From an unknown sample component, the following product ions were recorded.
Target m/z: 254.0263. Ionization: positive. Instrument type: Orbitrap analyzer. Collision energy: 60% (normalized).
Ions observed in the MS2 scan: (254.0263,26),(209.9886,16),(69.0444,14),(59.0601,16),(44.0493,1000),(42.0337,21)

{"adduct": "[M+H]+", "formula": "C9H8ClN5S", "smiles": "Clc1ccc2nsnc2c1NC1=NCCN1", "name": "tizanidine"}
